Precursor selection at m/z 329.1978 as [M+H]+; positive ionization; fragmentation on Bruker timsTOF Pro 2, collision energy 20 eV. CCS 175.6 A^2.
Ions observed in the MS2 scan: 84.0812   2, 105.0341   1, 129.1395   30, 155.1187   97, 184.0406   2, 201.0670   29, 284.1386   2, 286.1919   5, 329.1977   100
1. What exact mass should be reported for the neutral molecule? 328.1899
2. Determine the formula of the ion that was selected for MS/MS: C18H25N4O2+
3. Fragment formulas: 201.0670 C11H9N2O2+, 155.1187 C8H15N2O+, 129.1395 C7H17N2+
4. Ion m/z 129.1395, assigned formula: C7H17N2+
5. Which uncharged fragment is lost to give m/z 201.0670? C7H16N2
6. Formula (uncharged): C18H24N4O2
7. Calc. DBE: 9
8. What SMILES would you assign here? Cc1noc(-c2ccccc2)c1NC(=O)N1CCC(CN(C)C)C1
